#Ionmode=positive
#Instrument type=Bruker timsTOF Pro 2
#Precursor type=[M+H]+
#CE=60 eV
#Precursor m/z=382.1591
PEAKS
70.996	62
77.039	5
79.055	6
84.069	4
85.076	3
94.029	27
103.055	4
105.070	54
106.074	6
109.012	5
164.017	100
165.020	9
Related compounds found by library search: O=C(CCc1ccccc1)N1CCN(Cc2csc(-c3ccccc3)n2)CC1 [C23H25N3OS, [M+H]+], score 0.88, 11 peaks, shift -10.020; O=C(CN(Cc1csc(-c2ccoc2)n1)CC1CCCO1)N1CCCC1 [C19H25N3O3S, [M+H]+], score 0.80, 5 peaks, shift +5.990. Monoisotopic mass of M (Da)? 381.1511. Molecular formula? C21H23N3O2S. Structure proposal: Cc1ccccc1CC(=O)N1CCN(Cc2csc(-c3ccoc3)n2)CC1.
